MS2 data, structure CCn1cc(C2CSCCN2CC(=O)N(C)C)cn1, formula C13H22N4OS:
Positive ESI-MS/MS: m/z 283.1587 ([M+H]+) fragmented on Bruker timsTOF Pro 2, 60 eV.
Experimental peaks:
MAJOR, >30%: [81.046 [C4H5N2+],92.037 [C5H4N2+],98.006 [C4H4NS+],109.076 [C6H9N2+],125.017 [C5H5N2S+],136.022 [C7H6NS+]]
MODERATE, 5-30%: [82.066,85.012 [C4H5S+],88.022 [C3H6NS+],92.050 [C6H6N+],93.058 [C6H7N+],95.061 [C5H7N2+],97.011 [C5H5S+],105.045 [C6H5N2+],109.011,110.007 [C5H4NS+],119.061 [C7H7N2+],120.068 [C7H8N2+],124.009 [C5H4N2S+],153.049 [C7H9N2S+]]
Collision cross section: 164.1
